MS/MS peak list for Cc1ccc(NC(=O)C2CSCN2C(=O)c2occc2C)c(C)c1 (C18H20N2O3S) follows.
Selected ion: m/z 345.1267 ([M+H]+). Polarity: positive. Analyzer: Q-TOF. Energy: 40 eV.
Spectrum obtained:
    104.0491; 43
    106.0649; 313
    114.0328; 25
    116.0491; 132
    116.0543; 31
    118.0653; 35
    130.0641; 35
    131.0610; 237
    132.0447; 31
    132.0592; 33
    133.0759; 77
    143.0602; 416
    158.0719; 22
    159.0569; 55
    159.0757; 23
    160.0871; 130
    168.0552; 93
    168.0628; 21
    186.0668; 999
Ion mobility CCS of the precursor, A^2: 193.7
